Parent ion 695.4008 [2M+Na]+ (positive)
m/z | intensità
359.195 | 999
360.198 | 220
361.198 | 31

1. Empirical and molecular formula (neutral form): C18H28N2O4
2. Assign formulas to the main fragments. 359.195 C18H28N2NaO4+
3. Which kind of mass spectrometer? Bruker timsTOF Pro 2
4. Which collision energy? 40 eV
5. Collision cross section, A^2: 266.0
